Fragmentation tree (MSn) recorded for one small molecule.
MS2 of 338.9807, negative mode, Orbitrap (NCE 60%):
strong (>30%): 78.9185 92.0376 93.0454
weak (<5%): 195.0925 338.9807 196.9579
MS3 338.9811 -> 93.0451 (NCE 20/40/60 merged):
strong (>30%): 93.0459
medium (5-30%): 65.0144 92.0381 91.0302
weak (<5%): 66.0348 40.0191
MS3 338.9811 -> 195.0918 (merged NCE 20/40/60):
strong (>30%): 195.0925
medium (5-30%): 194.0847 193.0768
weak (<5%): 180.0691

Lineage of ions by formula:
C13H12BrN2O2S- -(C8H7BrO2S)-> C5H5N2-
1. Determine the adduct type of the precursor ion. [M-H]-
2. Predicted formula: C13H13BrN2O2S
3. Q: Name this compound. 2-bromo-4,5-dimethyl-N-(4-pyridinyl)benzenesulfonamide
4. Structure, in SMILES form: Cc1cc(Br)c(S(=O)(=O)Nc2ccncc2)cc1C
